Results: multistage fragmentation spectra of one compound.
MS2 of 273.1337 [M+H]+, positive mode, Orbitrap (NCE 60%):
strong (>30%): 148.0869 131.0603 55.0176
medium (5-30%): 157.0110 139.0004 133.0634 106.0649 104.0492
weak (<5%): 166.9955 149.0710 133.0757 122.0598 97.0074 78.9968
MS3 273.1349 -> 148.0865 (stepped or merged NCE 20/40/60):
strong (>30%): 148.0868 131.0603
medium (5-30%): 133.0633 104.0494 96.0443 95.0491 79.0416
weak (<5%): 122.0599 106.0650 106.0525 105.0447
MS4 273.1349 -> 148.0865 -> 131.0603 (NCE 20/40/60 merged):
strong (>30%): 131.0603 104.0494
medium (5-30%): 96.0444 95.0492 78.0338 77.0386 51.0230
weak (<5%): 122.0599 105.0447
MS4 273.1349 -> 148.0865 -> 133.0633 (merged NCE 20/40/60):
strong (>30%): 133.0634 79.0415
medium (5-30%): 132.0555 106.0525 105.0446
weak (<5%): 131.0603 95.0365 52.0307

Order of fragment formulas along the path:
C14H17N4O2+ -(C6H7NO2)-> C8H10N3+ -(H3N)-> C8H7N2+
C14H17N4O2+ -(C6H7NO2)-> C8H10N3+ -(CH3)-> C7H7N3+
Anyone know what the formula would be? C14H16N4O2. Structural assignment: N1(C(C)=O)CC(c2nc(-c3ncccc3CC)no2)C1.
